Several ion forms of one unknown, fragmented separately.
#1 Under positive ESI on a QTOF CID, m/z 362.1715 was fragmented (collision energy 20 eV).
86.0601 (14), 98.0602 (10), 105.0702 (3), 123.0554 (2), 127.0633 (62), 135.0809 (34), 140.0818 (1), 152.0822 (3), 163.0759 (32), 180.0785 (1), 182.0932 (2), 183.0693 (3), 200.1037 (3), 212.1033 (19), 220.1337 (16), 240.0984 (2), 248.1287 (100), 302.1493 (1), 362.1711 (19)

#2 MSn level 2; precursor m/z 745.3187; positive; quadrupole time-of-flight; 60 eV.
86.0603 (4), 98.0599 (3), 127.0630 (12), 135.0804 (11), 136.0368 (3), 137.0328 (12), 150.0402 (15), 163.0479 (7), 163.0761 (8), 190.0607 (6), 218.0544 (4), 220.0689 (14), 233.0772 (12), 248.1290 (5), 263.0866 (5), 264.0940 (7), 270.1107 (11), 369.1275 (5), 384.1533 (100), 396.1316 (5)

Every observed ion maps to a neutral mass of 361.1642 from 362.1715 as [M+H]+; 361.1647 from 745.3187 as [2M+Na]+.
Formula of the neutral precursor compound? C18H23N3O5. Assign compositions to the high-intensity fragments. from the [2M+Na]+ precursor, 384.1533 C18H23N3NaO5+; 270.1107 C14H17NNaO3+; 220.0689 C8H11N3NaO3+; 137.0328 C4H6N2NaO2+; 135.0804 C9H11O+. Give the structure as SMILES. COCc1nc(C2COCCN2C(=O)COc2c(C)cccc2C)no1.
